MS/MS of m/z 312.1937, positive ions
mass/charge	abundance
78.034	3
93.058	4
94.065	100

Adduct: [M+H]+
Monoisotopic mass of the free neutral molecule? 311.1858
Formula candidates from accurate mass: C13H30FN3S2 (-0.3 ppm), C13H22FN7O (-1.8 ppm), C16H21N7 (+1.9 ppm), C9H26N7O3P (+9.5 ppm), C14H31Cl2N3 (-9.9 ppm); 22 CHNOPSFCl formulas within 10 ppm
Provide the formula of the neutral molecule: C16H21N7
Can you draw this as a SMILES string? c1(C)nc2cncc(N3CCN(Cc4ccn(C)c4)CC3)n2n1
MS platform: Bruker timsTOF Pro 2
Collision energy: 20/40/60 eV combined
Collision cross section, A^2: 174.6
